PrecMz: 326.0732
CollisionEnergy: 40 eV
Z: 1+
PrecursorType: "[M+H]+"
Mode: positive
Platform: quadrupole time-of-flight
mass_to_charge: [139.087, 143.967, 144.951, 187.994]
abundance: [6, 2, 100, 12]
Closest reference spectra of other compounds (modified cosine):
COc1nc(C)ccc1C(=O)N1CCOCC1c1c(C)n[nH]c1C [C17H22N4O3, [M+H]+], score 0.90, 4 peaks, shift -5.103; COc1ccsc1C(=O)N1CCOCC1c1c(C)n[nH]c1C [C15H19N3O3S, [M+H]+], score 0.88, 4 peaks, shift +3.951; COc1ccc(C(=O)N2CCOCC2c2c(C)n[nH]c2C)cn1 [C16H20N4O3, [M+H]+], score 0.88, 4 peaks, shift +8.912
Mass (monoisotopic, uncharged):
325.0652
Possible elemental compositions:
C14H16ClN3O2S (+2.3 ppm), C18H13FNO2P (-2.7 ppm), C9H10F3N5O5 (+7.8 ppm); 82 CHNOPSFCl formulas within 10 ppm
Which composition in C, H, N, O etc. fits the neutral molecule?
C14H16ClN3O2S
Deduce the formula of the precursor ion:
C14H17ClN3O2S+
Top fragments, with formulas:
187.994 C7H7ClNOS+; 144.951 C5H2ClOS+; 139.087 C7H11N2O+
Functional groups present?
amide, morpholine, thiophene, pyrazole, aryl chloride
SMILES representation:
Cc1n[nH]c(C)c1C1COCCN1C(=O)c1sccc1Cl
Compound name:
4-(3-chlorothiophene-2-carbonyl)-3-(3,5-dimethyl-1H-pyrazol-4-yl)morpholine
